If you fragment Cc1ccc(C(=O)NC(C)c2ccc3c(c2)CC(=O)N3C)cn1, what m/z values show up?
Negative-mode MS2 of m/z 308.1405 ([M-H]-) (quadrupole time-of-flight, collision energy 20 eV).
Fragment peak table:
172.0766 100
308.1408 87
135.0560 28
146.0607 5
215.0827 4
CCS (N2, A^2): 186.3
